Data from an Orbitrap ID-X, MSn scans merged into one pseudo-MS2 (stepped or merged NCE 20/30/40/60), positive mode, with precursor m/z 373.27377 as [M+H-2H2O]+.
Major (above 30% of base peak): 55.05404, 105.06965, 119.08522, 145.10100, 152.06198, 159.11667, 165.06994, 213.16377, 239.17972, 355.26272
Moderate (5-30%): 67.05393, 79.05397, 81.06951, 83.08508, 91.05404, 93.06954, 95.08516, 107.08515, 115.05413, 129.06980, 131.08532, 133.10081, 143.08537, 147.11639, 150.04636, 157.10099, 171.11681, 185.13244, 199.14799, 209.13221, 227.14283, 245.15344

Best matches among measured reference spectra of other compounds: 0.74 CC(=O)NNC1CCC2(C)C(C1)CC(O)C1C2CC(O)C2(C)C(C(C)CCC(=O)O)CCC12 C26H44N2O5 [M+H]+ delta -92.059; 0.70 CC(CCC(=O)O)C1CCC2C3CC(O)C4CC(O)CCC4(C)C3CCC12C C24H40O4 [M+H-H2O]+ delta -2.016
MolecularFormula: C24H40O5
Which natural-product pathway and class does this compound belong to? Terpenoids; Steroids
Deduced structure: CC(CCC(=O)O)C1CCC2C3C(O)CC4CC(O)CCC4(C)C3CC(O)C12C
